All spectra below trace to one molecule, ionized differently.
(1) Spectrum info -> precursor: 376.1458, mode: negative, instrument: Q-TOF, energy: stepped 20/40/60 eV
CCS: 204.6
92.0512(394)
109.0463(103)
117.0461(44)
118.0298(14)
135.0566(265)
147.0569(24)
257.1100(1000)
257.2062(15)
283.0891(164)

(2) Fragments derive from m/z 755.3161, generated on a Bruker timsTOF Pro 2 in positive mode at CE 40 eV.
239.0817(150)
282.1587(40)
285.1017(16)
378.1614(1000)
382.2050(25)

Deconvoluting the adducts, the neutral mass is 377.1531 from 376.1458 as [M-H]-, 377.1544 from 755.3161 as [2M+H]+.
Formula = C22H20FN3O2
Fragments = from the [M-H]- precursor, 283.0891 C16H12FN2O2-; 257.1100 C15H14FN2O-; 135.0566 C7H7N2O-; 117.0461 C7H5N2-; 109.0463 C7H6F-
Name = N-[2-(3-fluorophenyl)ethyl]-4-[(phenylcarbamoyl)amino]benzamide
Smiles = O=C(Nc1ccccc1)Nc1ccc(C(=O)NCCc2cccc(F)c2)cc1
